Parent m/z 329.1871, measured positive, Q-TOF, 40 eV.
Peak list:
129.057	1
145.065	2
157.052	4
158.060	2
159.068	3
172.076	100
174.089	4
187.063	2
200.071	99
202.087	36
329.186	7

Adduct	[M+H]+
Precursor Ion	C19H25N2O3+
Formula	C19H24N2O3
Name	N-ethyl-7-methoxy-2-methyl-N-[(oxolan-3-yl)methyl]quinoline-3-carboxamide
Smiles	CCN(CC1CCOC1)C(=O)c1cc2ccc(OC)cc2nc1C
